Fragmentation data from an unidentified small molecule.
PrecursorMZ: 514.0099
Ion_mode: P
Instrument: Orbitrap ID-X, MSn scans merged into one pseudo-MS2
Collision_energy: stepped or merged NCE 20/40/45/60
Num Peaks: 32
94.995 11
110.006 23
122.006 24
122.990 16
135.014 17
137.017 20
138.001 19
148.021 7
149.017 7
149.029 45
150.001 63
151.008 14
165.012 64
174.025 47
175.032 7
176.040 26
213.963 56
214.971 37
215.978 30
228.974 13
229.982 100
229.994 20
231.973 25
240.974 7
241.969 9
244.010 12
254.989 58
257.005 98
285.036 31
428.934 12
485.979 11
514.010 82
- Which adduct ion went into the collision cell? [M]+
- Elemental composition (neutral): C18H18N4O6S4
- What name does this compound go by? ABTS
- Can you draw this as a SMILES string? CCn1c(=NN=c2sc3cc(S(=O)(=O)O)ccc3n2CC)sc2cc(S(=O)(=O)O)ccc21
